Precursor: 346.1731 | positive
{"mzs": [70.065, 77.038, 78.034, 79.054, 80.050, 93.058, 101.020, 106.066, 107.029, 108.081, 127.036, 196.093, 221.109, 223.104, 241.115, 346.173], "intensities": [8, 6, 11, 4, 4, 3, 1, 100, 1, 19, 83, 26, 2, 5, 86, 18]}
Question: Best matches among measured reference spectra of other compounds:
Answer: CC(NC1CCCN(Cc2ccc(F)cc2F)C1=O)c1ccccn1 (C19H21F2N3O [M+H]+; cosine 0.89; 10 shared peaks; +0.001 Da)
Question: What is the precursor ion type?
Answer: [M+H]+
Question: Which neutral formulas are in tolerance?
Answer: C19H21F2N3O (+1.6 ppm), C11H28N3O7P (-1.9 ppm), C14H24FN5O2S (+6.8 ppm), C12H26F2N3O4P (+8.5 ppm); 45 CHNOPSFCl formulas within 10 ppm
Question: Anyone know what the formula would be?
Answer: C19H21F2N3O
Question: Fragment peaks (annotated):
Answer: 241.115 C12H15F2N2O+; 196.093 C11H12F2N+; 127.036 C7H5F2+; 108.081 C7H10N+; 106.066 C7H8N+
Question: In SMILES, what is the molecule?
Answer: CC(NC1CCCN(Cc2ccc(F)cc2F)C1=O)c1cccnc1
Question: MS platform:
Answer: Bruker timsTOF Pro 2
Question: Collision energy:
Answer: 20/40/60 eV combined
Question: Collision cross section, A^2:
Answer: 174.4
